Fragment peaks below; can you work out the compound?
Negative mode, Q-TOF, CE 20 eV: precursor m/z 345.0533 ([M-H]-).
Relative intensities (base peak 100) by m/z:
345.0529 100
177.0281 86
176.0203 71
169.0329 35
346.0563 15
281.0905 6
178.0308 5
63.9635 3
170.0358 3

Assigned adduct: [M-H]-. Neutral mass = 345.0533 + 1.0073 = 346.0606 Da.
Note: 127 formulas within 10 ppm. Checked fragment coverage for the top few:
C10H19ClN2O7S +1.2 ppm, 93%
C9H19N2O8PS +1.7 ppm, 93%
C14H13F3N2O3S +2.0 ppm, 93%
C10H15N6O4PS -2.1 ppm, 93%
C12H10N8O3S +2.7 ppm, 93%
Tied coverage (C14H13F3N2O3S / C12H10N8O3S). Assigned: C14H13F3N2O3S | +2.0 ppm | RDBE 8
Fragment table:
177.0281 C6H4F3N2O-, loss of C8H8O2S
169.0329 C8H9O2S-, loss of C6H3F3N2O
63.9635 O2S-, loss of C14H12F3N2O
Interpreted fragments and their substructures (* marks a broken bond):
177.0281 *Nc1cc(C(F)(F)F)c[nH]c1=O
169.0329 *S(=O)(=O)Cc1cccc(C)c1
Identified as Cc1cccc(CS(=O)(=O)Nc2cc(C(F)(F)F)c[nH]c2=O)c1 (molecular formula C14H13F3N2O3S).
